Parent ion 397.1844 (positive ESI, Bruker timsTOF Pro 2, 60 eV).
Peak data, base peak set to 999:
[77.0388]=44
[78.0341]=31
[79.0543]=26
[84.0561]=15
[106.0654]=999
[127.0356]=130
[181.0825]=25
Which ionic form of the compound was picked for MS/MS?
[M+H]+
Which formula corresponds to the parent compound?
C22H22F2N4O
Functional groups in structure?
amide, benzene ring, pyridine, pyrazole, aryl fluoride
Tentative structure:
O=C(Nc1ccn(CCc2ccncc2)n1)C1(c2ccc(F)cc2F)CCCC1
